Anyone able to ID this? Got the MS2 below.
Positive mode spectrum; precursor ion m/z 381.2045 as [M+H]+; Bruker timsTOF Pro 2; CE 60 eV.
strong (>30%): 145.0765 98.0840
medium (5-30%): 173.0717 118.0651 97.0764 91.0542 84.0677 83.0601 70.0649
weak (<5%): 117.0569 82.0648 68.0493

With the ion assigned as [M+H]+, the free molecule has mass 381.2045 - 1.0073 = 380.1972.
Mass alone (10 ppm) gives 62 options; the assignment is C20H24N6O2, error +3.0 ppm, RDBE 12.
How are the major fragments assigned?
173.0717 C10H9N2O+, loss of C10H16N4O
145.0765 C9H9N2+, loss of C11H16N4O2
98.0840 C5H10N2+, loss of C15H15N4O2
97.0764 C5H9N2+, loss of C15H16N4O2
84.0677 C4H8N2+, loss of C16H17N4O2
83.0601 C4H7N2+, loss of C16H18N4O2
70.0649 C4H8N+, loss of C16H17N5O2
Substructures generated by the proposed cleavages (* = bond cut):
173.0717 *C(=O)Cc1nn(C)c2ccccc12
145.0765 *Cc1nn(C)c2ccccc12
98.0840 *C1CN(*)CCN1C
97.0764 *C1CN(*)CCN1C
With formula C20H24N6O2, the structure that explains the spectrum is CN1CCN(C(=O)Cc2nn(C)c3ccccc23)CC1c1nc(C2CC2)no1.
